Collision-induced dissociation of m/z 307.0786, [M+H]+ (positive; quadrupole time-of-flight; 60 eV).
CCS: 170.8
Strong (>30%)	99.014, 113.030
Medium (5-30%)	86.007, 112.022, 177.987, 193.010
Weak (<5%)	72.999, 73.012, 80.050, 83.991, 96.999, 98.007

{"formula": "C11H18N2O4S2", "rdbe": "4", "name": "(2S)-2-(2-ethyl-1,3-thiazole-5-sulfonamido)-4-methylpentanoic acid", "smiles": "c1nc(CC)sc1S(=O)(=O)NC(CC(C)C)C(=O)O"}
